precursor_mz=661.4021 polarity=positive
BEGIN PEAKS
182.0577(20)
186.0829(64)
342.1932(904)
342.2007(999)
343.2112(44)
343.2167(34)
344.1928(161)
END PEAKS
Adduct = [2M+Na]+
Formula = C18H26FN3O
Groups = tertiary amine; urea; benzene ring; piperidine; aryl fluoride
Smiles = C=CCN1CCC(NC(=O)N(C)C(C)c2ccccc2F)CC1
Name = 1-[1-(2-fluorophenyl)ethyl]-1-methyl-3-[1-(prop-2-en-1-yl)piperidin-4-yl]urea
Instrument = Bruker timsTOF Pro 2
Collision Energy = 40 eV
Ccs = 258.0
